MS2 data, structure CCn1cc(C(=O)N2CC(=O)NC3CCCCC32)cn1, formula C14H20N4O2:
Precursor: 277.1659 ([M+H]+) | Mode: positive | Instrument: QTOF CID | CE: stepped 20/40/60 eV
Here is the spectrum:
# ABUNDANT
123.0562 95.0250 277.1670
# LESS ABUNDANT
249.1719
# LOW ABUNDANCE
110.0973 98.0976 231.1605 81.0710
CCS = 168.3
